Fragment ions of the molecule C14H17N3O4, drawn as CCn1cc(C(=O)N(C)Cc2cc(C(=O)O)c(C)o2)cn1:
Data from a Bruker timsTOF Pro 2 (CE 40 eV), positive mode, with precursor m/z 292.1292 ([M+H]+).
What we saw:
ABUNDANT | 95.024 [C4H3N2O+],121.029 [C7H5O2+],123.056 [C6H7N2O+],139.039 [C7H7O3+]
LESS ABUNDANT | 79.018 [C5H3O+],93.034 [C6H5O+],97.076 [C5H9N2+]
LOW ABUNDANCE | 65.039 [C5H5+],154.101
